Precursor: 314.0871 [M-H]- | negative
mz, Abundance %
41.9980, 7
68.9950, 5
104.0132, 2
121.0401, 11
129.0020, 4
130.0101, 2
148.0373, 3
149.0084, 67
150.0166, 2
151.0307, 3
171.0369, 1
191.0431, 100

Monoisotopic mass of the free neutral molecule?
315.0943
Molecular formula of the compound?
C12H12F3N5O2
What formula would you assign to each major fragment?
121.0401 C6H5N2O-, 41.9980 CNO-
Resolved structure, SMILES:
CC(C(=O)Nc1cnn(C)c1)n1nc(C(F)(F)F)ccc1=O
Instrument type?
Orbitrap ID-X
Energy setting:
stepped or merged NCE 15/20/60
